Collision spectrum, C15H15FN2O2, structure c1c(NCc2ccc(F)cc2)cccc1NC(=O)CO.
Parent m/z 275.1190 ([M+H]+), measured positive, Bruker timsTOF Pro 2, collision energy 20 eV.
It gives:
109.046 | 1000; 179.082 | 162; 217.114 | 44; 275.121 | 181
